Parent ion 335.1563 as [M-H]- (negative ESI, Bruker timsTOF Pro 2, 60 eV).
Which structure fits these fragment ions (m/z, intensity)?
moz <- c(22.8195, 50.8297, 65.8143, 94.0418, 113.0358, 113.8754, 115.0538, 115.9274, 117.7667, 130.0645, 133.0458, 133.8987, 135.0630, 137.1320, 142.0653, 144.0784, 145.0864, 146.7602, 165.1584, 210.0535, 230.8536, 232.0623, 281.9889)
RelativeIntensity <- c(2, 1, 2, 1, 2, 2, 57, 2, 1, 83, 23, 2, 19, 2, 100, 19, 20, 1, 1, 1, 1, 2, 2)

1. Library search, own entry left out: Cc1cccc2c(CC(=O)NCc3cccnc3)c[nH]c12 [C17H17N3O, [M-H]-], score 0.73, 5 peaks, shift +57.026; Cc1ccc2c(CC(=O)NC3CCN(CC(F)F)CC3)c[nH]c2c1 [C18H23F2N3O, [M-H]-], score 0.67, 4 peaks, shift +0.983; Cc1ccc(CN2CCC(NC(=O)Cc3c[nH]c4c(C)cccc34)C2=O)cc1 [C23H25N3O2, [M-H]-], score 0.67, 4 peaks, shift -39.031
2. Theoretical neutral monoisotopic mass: 336.1638
3. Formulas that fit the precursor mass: C21H21FN2O (-0.6 ppm), C15H26ClFN2O3 (+5.9 ppm), C13H25F5N2S (-6.8 ppm), C13H22F2N4O4 (+7.9 ppm); 42 CHNOPSFCl formulas within 10 ppm
4. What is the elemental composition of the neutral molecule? C21H21FN2O
5. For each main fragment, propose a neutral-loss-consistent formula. 142.0653 C10H8N-; 130.0645 C9H8N-; 115.0538 C9H7-
6. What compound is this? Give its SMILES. c1(CC(=O)NCC2(c3cccc(F)c3)CC2)c[nH]c2cc(C)ccc12
